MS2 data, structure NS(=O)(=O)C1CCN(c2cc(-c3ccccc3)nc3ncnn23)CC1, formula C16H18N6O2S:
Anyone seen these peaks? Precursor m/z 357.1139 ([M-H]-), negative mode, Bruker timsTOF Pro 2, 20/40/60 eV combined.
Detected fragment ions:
m/z,Abundance
63.9615,106
79.9801,348
168.0581,63
210.0783,984
276.1250,560
341.0874,54
357.1139,999
CCS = 193.8
